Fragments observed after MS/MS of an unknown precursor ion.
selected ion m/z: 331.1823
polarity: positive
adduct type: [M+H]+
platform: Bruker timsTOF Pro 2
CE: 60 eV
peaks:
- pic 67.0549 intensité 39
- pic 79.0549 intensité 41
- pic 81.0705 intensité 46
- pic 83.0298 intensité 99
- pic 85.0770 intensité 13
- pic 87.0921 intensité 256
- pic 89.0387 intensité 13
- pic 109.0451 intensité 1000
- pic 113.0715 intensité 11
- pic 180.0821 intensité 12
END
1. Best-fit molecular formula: C19H23FN2O2
2. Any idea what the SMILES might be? O=C(Cc1ccccc1F)N1CCN(C(=O)CC2C=CCC2)CC1
